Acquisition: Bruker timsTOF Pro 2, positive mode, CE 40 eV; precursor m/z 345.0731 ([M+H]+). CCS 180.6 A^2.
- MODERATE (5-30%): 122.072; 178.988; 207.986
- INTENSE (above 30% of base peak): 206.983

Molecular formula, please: C14H12ClF3N4O. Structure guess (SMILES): O=C(NCc1nncn1C1CC1)c1cc(Cl)cc(C(F)(F)F)c1.
